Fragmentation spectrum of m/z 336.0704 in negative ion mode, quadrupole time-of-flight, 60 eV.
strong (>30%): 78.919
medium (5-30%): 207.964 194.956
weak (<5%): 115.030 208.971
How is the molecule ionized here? [M-H]-. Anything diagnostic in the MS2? 78.919 = bromide. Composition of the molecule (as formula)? C15H20BrN3O. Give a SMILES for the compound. CC(O)CC1CCCN1Cc1nc2cc(Br)ccc2[nH]1. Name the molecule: 1-{1-[(5-bromo-1H-1,3-benzodiazol-2-yl)methyl]pyrrolidin-2-yl}propan-2-ol.
